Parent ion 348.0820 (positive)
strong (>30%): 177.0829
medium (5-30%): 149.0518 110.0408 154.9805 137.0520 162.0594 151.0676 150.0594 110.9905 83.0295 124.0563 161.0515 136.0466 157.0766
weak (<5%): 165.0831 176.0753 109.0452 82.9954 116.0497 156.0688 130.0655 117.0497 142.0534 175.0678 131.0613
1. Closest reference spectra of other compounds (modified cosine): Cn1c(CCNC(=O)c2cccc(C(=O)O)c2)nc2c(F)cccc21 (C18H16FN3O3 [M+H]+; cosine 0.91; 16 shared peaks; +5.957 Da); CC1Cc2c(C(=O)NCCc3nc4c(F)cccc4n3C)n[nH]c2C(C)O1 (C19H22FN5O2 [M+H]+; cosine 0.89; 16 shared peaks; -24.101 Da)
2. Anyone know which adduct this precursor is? [M+H]+
3. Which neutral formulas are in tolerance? C16H14FN3O3S (+2.1 ppm), C19H10F5N (+4.0 ppm), C9H19Cl2N5O5 (-4.6 ppm), C12H23Cl2NO4S (+6.5 ppm); 102 CHNOPSFCl formulas within 10 ppm
4. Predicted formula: C16H14FN3O3S
5. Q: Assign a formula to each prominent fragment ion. 177.0829 C10H10FN2+, 165.0831 C9H10FN2+, 161.0515 C9H6FN2+, 154.9805 C6H3O3S+, 151.0676 C8H8FN2+, 149.0518 C8H6FN2+, 137.0520 C7H6FN2+
6. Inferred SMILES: Cn1c(CCNC(=O)c2ccc(C(=O)O)s2)nc2c(F)cccc21
7. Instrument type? Bruker timsTOF Pro 2
8. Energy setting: 60 eV
9. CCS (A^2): 180.9
